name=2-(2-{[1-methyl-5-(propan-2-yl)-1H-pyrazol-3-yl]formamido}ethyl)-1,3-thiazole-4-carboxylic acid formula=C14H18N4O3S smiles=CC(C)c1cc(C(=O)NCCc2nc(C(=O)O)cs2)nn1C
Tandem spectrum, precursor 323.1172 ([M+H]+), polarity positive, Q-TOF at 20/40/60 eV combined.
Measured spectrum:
major (> 30 %): 138.001 [C6H4NOS+] 151.087 [C8H11N2O+]
moderate (5–30 %): 108.069 [C6H8N2+] 110.006 [C5H4NS+] 136.064 [C7H8N2O+] 156.012 [C6H6NO2S+] 168.114 [C8H14N3O+] 323.118 [C14H19N4O3S+]
minor (≤ 5 %): 112.022 [C5H6NS+] 169.113 261.117 [C13H17N4S+] 276.080 [C13H14N3O2S+] 305.107 [C14H17N4O2S+]
